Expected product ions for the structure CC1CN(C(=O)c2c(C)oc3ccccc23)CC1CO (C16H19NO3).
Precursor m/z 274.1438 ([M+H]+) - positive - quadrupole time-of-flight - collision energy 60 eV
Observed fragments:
[77.039,84] (C6H5+)
[79.054,4] (C6H7+)
[80.050,2] (C5H6N+)
[81.057,2] (C5H7N+)
[81.070,4] (C6H9+)
[82.029,2] (C4H4NO+)
[102.047,9] (C8H6+)
[103.055,100] (C8H7+)
[131.049,22] (C9H7O+)
[159.044,73] (C10H7O2+)
